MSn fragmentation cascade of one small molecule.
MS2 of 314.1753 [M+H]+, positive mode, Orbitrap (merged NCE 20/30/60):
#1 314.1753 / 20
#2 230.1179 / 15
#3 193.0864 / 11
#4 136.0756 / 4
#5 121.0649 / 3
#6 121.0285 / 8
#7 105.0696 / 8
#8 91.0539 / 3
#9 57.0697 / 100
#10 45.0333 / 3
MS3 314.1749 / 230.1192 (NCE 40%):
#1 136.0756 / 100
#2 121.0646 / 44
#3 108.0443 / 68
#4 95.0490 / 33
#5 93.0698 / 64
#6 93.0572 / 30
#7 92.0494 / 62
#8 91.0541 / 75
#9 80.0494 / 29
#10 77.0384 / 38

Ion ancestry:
C19H24NO3+, minus C5H8O gives C14H16NO2+
1. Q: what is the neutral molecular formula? C19H23NO3
2. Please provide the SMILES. C(C)(C)(C)C(=O)Nc1ccccc1OCCOc1ccccc1
